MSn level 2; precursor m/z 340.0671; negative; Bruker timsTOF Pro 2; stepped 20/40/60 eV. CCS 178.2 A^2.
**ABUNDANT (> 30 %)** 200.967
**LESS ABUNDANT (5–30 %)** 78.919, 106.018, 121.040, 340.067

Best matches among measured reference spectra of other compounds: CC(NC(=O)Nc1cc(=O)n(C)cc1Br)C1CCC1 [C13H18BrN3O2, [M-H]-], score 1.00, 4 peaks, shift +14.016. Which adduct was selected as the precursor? [M-H]-. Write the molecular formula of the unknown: C14H20BrN3O2. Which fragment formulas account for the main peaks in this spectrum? 200.967 C6H6BrN2O-, 121.040 C6H5N2O-, 78.919 Br-. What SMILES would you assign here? N(CC1(C(C)C)CC1)C(=O)Nc1cc(=O)n(C)cc1Br. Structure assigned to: 1-(5-bromo-1-methyl-2-oxo-1,2-dihydropyridin-4-yl)-3-{[1-(propan-2-yl)cyclopropyl]methyl}urea.
